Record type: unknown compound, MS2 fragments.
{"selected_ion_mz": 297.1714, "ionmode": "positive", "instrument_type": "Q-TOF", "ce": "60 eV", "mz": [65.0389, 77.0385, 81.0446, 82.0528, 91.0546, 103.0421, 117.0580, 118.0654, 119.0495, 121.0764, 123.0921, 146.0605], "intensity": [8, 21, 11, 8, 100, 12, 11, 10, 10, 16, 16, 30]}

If [M+H]+ is correct, the neutral compound is 297.1714 - 1.0073 = 296.1641 Da.
Entry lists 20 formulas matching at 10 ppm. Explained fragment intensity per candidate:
C17H20N4O +1.4 ppm, 100%
C14H21FN4O2 -2.5 ppm, 100%
C15H25N2O2P -4.2 ppm, 100%
C16H25ClN2O -4.8 ppm, 88%
C14H24N4OS -10.0 ppm, 100%
Parsimony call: C17H20N4O (+1.4 ppm, RDBE 10) beats C14H21FN4O2, which covers the fragments equally but needs more heteroatom kinds.
Consistent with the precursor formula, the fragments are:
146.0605 C9H8NO+, loss of C8H13N3
123.0921 C7H11N2+, loss of C10H10N2O
121.0764 C7H9N2+, loss of C10H12N2O
103.0421 C7H5N+, loss of C10H16N3O
91.0546 C7H7+, loss of C10H14N4O; benzyl/tropylium
81.0446 C4H5N2+, loss of C13H16N2O
77.0385 C6H5+, loss of C11H16N4O; phenyl
Substructures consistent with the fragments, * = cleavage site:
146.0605 *Cc1ccc(OC)c(C#N)c1
123.0921 *C1CCCn2ccnc21
121.0764 *C1CCCn2ccnc21
103.0421 *c1ccc(*)c(C#N)c1
This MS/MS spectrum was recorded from COc1ccc(CNCC2CCCn3ccnc32)cc1C#N, which has the formula C17H20N4O.
